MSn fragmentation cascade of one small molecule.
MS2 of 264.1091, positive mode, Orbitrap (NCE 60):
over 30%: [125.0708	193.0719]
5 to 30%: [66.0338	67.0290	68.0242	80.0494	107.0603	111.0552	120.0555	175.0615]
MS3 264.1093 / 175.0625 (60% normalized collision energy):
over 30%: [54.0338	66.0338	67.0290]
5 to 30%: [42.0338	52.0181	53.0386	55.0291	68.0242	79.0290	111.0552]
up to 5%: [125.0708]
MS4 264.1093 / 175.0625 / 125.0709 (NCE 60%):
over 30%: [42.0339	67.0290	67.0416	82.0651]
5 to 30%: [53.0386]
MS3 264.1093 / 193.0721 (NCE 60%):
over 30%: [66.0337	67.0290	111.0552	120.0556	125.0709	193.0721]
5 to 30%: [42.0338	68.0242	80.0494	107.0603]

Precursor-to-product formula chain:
C11H14N5O3+, minus C3H7NO2 gives C8H7N4O+
ADDUCT: [M+H]+
FORMULA: C11H13N5O3
SMILES: Cc1cc(C)n2nc(C(=O)N(C)CC(=O)O)nc2n1
